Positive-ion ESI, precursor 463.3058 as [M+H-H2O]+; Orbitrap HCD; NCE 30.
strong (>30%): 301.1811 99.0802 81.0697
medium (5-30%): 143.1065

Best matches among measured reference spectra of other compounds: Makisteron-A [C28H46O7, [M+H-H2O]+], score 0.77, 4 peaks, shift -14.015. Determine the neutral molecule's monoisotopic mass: 480.3087. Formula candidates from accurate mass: C20H44N6O5S (-0.6 ppm), C27H44O7 (+0.8 ppm), C28H48O2S2 (-1.0 ppm), C27H48Cl2F2 (-2.1 ppm), C28H45FO3S (+3.6 ppm); 40 CHNOPSFCl formulas within 5 ppm. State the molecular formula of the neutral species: C27H44O7. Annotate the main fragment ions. 301.1811 C19H25O3+, 99.0802 C6H11O+, 81.0697 C6H9+. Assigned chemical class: Bile acids, alcohols and derivatives. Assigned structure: CC(C)(O)CCC(O)C(C)(O)C1CCC2(O)C3=CC(=O)C4CC(O)C(O)CC4(C)C3CCC12C. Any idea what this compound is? 20-HYDROXYECDYSONE. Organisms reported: Rhaponticum carthamoides, Ajuga reptans, Rhaponticum integrifolium and 96 more.
